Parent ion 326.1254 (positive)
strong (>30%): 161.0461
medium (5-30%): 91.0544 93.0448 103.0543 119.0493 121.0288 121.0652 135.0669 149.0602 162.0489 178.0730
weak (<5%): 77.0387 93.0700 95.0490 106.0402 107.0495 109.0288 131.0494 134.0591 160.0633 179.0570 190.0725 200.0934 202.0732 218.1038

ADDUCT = [M+H]+
CANDIDATE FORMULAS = C9H21ClN7O2P (-0.5 ppm), C15H23Cl2F2N (+1.7 ppm), C16H15N5O3 (+2.0 ppm); 44 CHNOPSFCl formulas within 10 ppm
FORMULA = C16H15N5O3
DIAGNOSTIC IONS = 77.0387 = phenyl
SMILES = Cc1ccnc2nc(C(=O)NCC3COc4ccccc4O3)nn12
INSTRUMENT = Bruker timsTOF Pro 2
COLLISION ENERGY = 40 eV
CCS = 167.5
